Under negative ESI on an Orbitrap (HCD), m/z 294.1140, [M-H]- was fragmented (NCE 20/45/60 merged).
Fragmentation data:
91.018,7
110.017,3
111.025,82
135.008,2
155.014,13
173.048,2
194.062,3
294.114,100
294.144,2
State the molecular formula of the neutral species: C15H18FNO4. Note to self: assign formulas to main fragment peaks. 111.025 C6H4FO-, 91.018 C6H3O-. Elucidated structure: c1(F)cccc(O)c1C(=O)N1CC(C)OC2(CCOC2)C1.
